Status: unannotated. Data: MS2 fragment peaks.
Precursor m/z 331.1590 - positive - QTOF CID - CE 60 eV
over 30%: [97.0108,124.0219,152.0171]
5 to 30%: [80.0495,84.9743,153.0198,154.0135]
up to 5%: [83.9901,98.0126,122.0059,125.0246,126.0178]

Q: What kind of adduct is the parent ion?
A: [M+H]+
Q: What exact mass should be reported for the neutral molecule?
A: 330.1514
Q: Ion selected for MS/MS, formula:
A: C17H23N4OS+
Q: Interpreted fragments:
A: 152.0171 C7H6NOS+; 124.0219 C6H6NS+; 80.0495 C5H6N+
Q: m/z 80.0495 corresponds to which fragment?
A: C5H6N+
Q: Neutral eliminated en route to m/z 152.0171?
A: C10H17N3
Q: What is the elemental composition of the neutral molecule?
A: C17H22N4OS
Q: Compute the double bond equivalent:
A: 9
Q: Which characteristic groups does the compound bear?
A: amide; piperidine; pyrazole; thiazole
Q: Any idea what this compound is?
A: 1-(2-cyclopropyl-1,3-thiazole-4-carbonyl)-3-(3,5-dimethyl-1H-pyrazol-1-yl)piperidine
Q: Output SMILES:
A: Cc1cc(C)n(C2CCCN(C(=O)c3csc(C4CC4)n3)C2)n1
